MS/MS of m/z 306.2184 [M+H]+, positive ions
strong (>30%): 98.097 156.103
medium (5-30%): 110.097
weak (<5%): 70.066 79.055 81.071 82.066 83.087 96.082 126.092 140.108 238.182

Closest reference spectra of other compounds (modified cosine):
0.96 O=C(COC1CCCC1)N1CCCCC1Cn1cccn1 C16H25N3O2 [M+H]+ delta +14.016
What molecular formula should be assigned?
C17H27N3O2
Present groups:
amide, piperidine, pyrazole
Q: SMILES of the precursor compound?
n1(CC2CCCCN2C(=O)COC2CCCCC2)cccn1
Instrument:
Bruker timsTOF Pro 2
Collision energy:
60 eV
CCS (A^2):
175.0
